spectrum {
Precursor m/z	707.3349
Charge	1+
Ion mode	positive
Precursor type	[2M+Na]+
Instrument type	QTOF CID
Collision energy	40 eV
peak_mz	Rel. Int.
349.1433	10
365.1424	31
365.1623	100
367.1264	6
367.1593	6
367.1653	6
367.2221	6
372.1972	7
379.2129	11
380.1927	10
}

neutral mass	342.1726
formula	C15H26N4O3S
